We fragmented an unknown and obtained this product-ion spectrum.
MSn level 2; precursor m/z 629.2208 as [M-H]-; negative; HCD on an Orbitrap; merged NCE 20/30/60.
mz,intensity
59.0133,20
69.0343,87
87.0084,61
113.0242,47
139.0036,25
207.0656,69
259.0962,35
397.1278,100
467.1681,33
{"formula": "C32H38O13", "smiles": "Oc1ccc(CCOC(=O)CC2C(C(=O)OCCc3ccc(O)cc3)=COC(OC3OC(CO)C(O)C(O)C3O)C2=CC)cc1"}
